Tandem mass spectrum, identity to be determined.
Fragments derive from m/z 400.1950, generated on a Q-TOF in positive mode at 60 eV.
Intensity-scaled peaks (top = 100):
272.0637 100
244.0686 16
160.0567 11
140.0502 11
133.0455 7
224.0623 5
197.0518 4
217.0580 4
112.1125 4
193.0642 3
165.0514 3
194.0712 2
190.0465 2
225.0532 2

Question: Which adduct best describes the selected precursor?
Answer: [M+H]+
Question: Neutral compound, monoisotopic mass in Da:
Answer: 399.1871
Question: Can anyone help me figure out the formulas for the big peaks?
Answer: 272.0637 C14H8F2N3O+; 244.0686 C13H8F2N3+; 224.0623 C13H7FN3+
Question: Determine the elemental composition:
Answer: C21H23F2N5O
Question: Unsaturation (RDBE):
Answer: 12
Question: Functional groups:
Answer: amide; secondary amine; benzene ring; piperidine; pyrazole; pyrimidine
Question: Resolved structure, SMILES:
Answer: O=C(NCCC1CCNCC1)c1cnn2c(C(F)F)cc(-c3ccccc3)nc12
